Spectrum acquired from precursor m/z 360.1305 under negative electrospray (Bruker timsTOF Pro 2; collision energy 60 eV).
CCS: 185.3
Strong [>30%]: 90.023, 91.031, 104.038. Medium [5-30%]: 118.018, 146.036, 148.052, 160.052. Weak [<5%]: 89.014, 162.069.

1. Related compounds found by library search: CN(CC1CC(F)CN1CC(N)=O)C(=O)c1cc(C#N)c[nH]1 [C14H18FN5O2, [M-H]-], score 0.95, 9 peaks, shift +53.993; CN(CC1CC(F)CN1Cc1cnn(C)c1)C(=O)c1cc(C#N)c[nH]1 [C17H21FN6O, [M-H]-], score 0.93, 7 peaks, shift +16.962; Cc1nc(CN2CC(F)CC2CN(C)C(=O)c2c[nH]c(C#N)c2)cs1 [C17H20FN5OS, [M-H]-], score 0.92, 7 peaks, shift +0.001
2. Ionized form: [M-H]-
3. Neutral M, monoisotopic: 361.1373
4. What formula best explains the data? C17H20FN5OS
5. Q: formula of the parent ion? C17H19FN5OS-
6. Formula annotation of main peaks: 160.052 C8H6N3O-; 148.052 C7H6N3O-; 146.036 C7H4N3O-; 91.031 C5H3N2-
7. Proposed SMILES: Cc1nc(CN2CC(F)CC2CN(C)C(=O)c2cc(C#N)c[nH]2)cs1
